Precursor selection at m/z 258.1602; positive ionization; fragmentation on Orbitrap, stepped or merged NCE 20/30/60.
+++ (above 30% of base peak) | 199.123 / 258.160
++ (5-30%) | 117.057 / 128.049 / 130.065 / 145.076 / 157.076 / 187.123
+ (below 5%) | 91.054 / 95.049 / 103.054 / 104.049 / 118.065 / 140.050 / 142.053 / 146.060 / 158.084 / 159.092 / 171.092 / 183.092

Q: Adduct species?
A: [M+H]+
Q: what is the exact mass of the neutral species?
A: 257.1528
Q: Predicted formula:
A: C15H19N3O
Q: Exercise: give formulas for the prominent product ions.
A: 199.123 C13H15N2+, 187.123 C12H15N2+, 157.076 C10H9N2+, 145.076 C9H9N2+, 128.049 C9H6N+
Q: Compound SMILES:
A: CC(=O)NCc1cn(-c2ccccc2)nc1C(C)C
